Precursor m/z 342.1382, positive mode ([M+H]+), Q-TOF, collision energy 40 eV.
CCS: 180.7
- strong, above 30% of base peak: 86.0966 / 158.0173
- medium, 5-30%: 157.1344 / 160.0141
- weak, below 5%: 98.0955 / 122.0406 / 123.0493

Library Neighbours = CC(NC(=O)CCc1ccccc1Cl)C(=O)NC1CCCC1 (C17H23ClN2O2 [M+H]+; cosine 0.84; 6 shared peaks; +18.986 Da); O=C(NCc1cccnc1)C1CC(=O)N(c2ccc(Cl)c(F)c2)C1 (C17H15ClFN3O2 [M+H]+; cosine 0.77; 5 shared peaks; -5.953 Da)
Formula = C16H21ClFN3O2
Groups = amide; aniline nitrogen; benzene ring; piperidine; aryl fluoride; aryl chloride
Smiles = CC(NC(=O)CNc1ccc(Cl)c(F)c1)C(=O)N1CCCCC1
Name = 2-[(4-chloro-3-fluorophenyl)amino]-N-[1-oxo-1-(piperidin-1-yl)propan-2-yl]acetamide
